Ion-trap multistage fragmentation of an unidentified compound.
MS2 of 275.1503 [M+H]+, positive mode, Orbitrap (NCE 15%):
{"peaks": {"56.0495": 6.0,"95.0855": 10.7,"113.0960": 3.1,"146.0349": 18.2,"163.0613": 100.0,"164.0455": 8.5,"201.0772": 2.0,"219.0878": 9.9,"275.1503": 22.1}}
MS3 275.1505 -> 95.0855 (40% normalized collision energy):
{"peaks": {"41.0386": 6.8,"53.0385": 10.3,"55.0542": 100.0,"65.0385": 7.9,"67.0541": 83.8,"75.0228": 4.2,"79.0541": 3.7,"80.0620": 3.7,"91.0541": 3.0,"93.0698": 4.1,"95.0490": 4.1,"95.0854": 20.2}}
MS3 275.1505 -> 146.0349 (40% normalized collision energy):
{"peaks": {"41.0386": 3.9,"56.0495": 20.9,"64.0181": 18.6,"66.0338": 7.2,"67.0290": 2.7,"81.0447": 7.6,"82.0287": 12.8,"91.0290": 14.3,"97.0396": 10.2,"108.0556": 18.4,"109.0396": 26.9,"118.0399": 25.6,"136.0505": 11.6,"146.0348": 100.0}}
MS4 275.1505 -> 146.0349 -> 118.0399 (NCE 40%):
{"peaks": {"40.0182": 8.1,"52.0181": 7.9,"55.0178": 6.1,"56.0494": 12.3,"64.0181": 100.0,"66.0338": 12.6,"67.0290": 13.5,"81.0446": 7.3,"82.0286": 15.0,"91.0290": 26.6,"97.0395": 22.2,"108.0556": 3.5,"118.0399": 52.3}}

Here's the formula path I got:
C14H19N4O2+ -(C7H8N4O2)-> C7H11+
C14H19N4O2+ -(C7H15NO)-> C7H4N3O+ -(CO)-> C6H4N3+
Deduce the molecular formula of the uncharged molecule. C14H18N4O2. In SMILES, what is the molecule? CC1(C)CC(NC(=O)c2cnn3cccnc23)CCO1.
